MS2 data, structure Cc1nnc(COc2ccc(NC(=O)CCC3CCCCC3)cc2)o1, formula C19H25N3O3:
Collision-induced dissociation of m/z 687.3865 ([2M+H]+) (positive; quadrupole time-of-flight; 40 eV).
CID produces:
mass_to_charge: [108.0454, 147.0543, 206.0938, 344.1975]
intensity: [2, 2, 11, 100]
CCS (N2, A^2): 266.1
